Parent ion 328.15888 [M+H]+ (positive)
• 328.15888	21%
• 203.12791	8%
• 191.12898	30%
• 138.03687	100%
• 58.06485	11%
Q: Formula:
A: C17H21N5S
Q: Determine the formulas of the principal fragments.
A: 191.12898 C10H15N4+, 138.03687 C7H8NS+, 58.06485 C3H8N+
Q: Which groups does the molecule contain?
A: tertiary amine; pyrrolidine; thiazole; pyrimidine
Q: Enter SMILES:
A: c1cnc(N2CC3CN(Cc4nc5c(s4)CCC5)CC3C2)nc1
Q: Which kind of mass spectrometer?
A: Orbitrap ID-X
Q: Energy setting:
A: NCE 30
